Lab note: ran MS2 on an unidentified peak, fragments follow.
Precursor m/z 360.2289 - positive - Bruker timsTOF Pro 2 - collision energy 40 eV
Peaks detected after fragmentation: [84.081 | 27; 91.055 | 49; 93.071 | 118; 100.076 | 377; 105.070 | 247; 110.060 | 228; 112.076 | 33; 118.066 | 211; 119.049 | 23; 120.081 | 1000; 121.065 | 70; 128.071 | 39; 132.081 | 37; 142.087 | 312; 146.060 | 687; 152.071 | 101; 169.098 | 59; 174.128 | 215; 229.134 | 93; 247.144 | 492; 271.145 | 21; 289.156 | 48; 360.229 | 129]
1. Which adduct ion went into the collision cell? [M+H]+
2. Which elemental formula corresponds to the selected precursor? C20H30N3O3+
3. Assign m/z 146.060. C9H8NO+
4. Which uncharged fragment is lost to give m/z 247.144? C6H11NO
5. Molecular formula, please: C20H29N3O3
6. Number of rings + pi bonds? 8
7. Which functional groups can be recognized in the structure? amide; alcohol; tertiary amine; benzene ring; piperidine; pyrrolidine
8. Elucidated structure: CC(=O)N1CCCC(O)(C(=O)NCc2ccccc2CN2CCCC2)C1
